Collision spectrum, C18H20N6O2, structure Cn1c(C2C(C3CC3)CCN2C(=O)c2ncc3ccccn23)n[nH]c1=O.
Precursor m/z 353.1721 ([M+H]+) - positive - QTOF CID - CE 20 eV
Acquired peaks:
119.0609/0.21 C7H7N2+,
145.0401/0.46 C8H5N2O+,
174.0666/0.17 C9H8N3O+,
192.1135/0.23 C10H14N3O+,
235.1195/0.78 C11H15N4O2+,
244.0834/0.09,
254.1293/0.36 C15H16N3O+,
353.1725/1.00 C18H21N6O2+
CCS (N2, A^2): 183.5
